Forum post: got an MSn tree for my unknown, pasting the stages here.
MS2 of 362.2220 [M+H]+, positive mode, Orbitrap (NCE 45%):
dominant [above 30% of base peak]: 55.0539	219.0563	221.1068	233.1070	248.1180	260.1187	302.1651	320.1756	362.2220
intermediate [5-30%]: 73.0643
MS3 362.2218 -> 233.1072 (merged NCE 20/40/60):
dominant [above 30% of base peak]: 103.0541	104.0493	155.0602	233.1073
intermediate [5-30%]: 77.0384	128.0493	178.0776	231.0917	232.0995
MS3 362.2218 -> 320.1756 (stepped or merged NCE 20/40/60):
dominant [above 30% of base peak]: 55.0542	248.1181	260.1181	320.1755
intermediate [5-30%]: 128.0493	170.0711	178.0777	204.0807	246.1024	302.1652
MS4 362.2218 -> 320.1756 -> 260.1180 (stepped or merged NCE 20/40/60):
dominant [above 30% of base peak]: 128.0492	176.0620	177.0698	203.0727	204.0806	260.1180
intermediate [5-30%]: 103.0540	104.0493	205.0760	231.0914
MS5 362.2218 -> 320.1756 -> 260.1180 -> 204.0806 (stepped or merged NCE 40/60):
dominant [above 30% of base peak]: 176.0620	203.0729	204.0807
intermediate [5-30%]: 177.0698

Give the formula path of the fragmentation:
C23H28N3O+ -(C7H15NO)-> C16H13N2+
C23H28N3O+ -(C3H6)-> C20H22N3O+ -(C3H8O)-> C17H14N3+ -(C2H4N2)-> C15H10N+
Elemental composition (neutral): C23H27N3O. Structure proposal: CC(C)N(CCCCO)c1cnc(-c2ccccc2)c(-c2ccccc2)n1.
